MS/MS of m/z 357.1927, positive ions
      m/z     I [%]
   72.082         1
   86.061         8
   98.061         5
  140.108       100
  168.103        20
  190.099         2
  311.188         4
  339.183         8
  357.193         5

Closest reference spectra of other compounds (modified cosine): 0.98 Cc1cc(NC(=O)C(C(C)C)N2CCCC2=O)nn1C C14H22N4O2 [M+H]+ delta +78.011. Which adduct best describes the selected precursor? [M+H]+. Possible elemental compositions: C12H24N10OS (-0.3 ppm), C11H26ClFN8O2 (+0.8 ppm), C19H24N4O3 (+1.6 ppm), C14H22F2N8O (-8.5 ppm), C17H31F3S2 (+9.8 ppm); 52 CHNOPSFCl formulas within 10 ppm. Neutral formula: C19H24N4O3. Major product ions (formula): 339.183 C19H23N4O2+, 168.103 C9H14NO2+, 140.108 C8H14NO+, 98.061 C5H8NO+, 86.061 C4H8NO+. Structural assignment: COc1ccccc1-c1cc(NC(=O)C(C(C)C)N2CCCC2=O)n[nH]1. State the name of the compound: N-[3-(2-methoxyphenyl)-1H-pyrazol-5-yl]-3-methyl-2-(2-oxopyrrolidin-1-yl)butanamide. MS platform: Bruker timsTOF Pro 2. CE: 20/40/60 eV combined. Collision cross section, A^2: 191.1.
